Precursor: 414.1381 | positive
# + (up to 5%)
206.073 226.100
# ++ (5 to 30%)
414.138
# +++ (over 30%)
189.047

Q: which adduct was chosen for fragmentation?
[M+H]+
Suggest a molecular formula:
C22H21ClFN3O2
Which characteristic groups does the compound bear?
amide; benzene ring; pyrazole; aryl fluoride; aryl chloride
Which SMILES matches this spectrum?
c1ccc(F)c(-c2n[nH]cc2C(=O)NCC2(c3ccc(Cl)cc3)CCOCC2)c1
So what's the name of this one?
N-{[4-(4-chlorophenyl)oxan-4-yl]methyl}-3-(2-fluorophenyl)-1H-pyrazole-4-carboxamide
Instrument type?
Bruker timsTOF Pro 2
Collision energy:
20 eV
CCS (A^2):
193.3
